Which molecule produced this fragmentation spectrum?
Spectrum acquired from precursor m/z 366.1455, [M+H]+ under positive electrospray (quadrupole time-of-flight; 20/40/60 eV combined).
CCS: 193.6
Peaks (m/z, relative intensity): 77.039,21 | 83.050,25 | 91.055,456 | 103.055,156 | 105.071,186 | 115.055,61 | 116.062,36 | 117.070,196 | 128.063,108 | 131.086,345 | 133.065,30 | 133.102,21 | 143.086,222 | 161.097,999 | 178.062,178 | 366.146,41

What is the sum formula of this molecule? C20H19N3O4. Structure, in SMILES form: O=C(Nc1ccc(-c2noc(=O)[nH]2)cc1)C1(c2ccccc2)CCOCC1. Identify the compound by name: N-[4-(5-oxo-4,5-dihydro-1,2,4-oxadiazol-3-yl)phenyl]-4-phenyloxane-4-carboxamide.
